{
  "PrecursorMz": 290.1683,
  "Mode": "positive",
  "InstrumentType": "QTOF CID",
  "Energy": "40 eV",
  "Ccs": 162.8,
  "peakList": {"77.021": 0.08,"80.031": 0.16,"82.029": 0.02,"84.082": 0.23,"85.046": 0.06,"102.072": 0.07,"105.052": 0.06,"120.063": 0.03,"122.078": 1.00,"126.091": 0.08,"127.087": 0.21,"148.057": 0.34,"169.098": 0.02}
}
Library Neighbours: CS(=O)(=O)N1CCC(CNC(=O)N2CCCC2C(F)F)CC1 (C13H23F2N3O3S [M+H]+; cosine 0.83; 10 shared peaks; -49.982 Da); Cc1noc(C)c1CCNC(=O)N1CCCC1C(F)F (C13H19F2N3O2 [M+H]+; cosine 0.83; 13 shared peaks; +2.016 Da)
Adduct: [M+H]+
Neutral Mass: 289.1602
Candidate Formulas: C16H23N3S (-0.8 ppm), C14H25FNO2P (+1.1 ppm), C13H21F2N3O2 (+2.9 ppm), C15H28ClNS (-7.2 ppm); 12 CHNOPSFCl formulas within 10 ppm
Formula: C13H21F2N3O2
Fragments: 148.057 C6H8F2NO+; 122.078 C5H10F2N+; 84.082 C5H10N+
Smiles: CC(=O)N1CCC(NC(=O)N2CCCC2C(F)F)CC1
